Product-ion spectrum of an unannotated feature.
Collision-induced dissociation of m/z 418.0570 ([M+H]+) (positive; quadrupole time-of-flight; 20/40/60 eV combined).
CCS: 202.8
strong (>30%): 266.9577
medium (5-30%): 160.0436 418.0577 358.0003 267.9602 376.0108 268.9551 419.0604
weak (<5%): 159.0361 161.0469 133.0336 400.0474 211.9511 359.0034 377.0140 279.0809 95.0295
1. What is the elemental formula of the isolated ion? C19H18BrFN3O2+
2. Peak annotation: 376.0108 C16H12BrFN3O2+; 358.0003 C16H10BrFN3O+; 266.9577 C10H5BrFN2O+; 160.0436 C9H5FN2+; 159.0361 C9H4FN2+
3. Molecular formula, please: C19H17BrFN3O2
4. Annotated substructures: amide, benzene ring, pyrazole, aryl fluoride, aryl bromide
5. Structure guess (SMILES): CCCOc1ccccc1NC(=O)c1nn(-c2ccccc2F)cc1Br
